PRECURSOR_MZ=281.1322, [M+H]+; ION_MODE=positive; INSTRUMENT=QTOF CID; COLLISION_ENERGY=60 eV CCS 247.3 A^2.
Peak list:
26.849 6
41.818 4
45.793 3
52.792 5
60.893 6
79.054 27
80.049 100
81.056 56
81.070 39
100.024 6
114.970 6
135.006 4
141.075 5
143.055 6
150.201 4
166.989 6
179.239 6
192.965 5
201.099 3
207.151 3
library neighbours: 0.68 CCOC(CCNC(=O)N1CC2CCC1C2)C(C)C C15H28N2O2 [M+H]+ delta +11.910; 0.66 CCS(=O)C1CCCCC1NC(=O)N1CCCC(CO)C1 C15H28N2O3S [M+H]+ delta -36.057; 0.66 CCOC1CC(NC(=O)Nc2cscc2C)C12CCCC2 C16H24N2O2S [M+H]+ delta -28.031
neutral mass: 280.1245
candidate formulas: C14H20N2O2S (+1.3 ppm), C11H21FN2O3S (-2.7 ppm), C16H21ClO2 (+6.8 ppm); 24 CHNOPSFCl formulas within 10 ppm
formula: C14H20N2O2S
fragments: 100.024 C4H6NS+, 81.070 C6H9+, 79.054 C6H7+
groups: alcohol, urea, thiophene
smiles: Cc1ccc(NC(=O)NC2C3CCC(C3)C2CO)s1
name: 1-[3-(hydroxymethyl)bicyclo[2.2.1]heptan-2-yl]-3-(5-methylthiophen-2-yl)urea
